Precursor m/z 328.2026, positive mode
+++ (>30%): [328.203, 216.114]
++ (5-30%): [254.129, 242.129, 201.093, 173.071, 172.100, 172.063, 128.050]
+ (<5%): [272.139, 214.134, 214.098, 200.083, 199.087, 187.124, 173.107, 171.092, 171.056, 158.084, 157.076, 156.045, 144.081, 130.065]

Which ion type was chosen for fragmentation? [M+H]+
Formulas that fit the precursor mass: C14H28F3N3S (-0.9 ppm), C11H27ClFN7O (+1.1 ppm), C16H26FN3O3 (-1.5 ppm), C19H25N3O2 (+2.0 ppm), C16H26F5N (-9.8 ppm); 27 CHNOPSFCl formulas within 10 ppm
Formula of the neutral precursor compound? C19H25N3O2
For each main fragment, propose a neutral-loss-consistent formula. 254.129 C15H16N3O+; 242.129 C14H16N3O+; 216.114 C12H14N3O+; 173.071 C10H9N2O+; 172.100 C11H12N2+; 172.063 C10H8N2O+; 171.092 C11H11N2+; 128.050 C9H6N+
Write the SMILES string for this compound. c1ccc2c(C(=O)NC3CCOC(C)(C)C3)cc(N(C)C)nc2c1
Name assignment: 2-(dimethylamino)-N-(2,2-dimethyloxan-4-yl)quinoline-4-carboxamide
MS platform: Bruker timsTOF Pro 2
CE: stepped 20/40/60 eV
CCS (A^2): 190.3
